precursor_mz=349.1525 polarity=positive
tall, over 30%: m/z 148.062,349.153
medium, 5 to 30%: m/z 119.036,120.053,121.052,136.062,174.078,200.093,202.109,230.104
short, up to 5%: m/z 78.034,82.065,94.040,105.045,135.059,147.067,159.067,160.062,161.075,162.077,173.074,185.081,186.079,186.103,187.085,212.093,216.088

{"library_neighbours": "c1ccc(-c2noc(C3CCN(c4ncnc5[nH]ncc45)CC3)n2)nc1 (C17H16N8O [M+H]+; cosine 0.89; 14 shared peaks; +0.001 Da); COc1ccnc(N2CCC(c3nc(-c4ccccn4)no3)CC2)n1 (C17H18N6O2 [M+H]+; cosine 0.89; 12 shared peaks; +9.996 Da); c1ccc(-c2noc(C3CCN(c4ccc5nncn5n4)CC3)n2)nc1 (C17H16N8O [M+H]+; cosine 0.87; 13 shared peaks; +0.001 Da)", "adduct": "[M+H]+", "neutral_mass": "348.1447", "formula": "C17H16N8O", "precursor_ion": "C17H17N8O+", "diagnostic_ions": "136.062 = protonated adenine", "groups": "pyridine, piperidine, imidazole, pyrimidine", "smiles": "c1ccc(-c2noc(C3CCN(c4ncnc5nc[nH]c45)CC3)n2)nc1", "instrument": "Bruker timsTOF Pro 2", "collision_energy": "20/40/60 eV combined", "ccs": "174.9"}
